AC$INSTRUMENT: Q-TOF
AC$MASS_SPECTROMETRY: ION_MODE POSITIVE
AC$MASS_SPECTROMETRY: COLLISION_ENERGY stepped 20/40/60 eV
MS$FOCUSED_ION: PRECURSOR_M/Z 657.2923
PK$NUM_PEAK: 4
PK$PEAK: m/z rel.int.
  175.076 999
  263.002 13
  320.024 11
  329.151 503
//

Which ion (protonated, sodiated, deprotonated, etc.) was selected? [2M+H]+
State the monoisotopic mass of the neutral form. 328.1423
Which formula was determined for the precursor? C36H41N4O8+
Write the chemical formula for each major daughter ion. 329.151 C18H21N2O4+, 175.076 C11H11O2+
Formula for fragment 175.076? C11H11O2+
Empirical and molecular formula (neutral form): C18H20N2O4
DBE: 10
Structural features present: amide, imide, benzene ring
2D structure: O=C1CC(N(C(=O)c2cccc(C3CCOC3)c2)C2CC2)C(=O)N1
